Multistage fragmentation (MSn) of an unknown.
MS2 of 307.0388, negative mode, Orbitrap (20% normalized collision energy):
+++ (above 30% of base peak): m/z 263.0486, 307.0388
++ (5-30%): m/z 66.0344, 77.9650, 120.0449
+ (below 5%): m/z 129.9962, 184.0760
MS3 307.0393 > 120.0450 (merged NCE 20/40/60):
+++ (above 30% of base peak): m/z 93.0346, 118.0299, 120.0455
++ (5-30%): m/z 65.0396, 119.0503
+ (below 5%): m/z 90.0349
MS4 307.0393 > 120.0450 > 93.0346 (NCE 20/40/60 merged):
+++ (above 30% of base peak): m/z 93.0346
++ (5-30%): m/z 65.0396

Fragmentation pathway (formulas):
C13H11N2O5S- -(C6H5NO4S)-> C7H6NO- -(CHN)-> C6H5O-
Adduct	[M-H]-
Formula	C13H12N2O5S
Smiles	O=C(O)c1cc(S(=O)(=O)NC2COc3ccccc32)c[nH]1
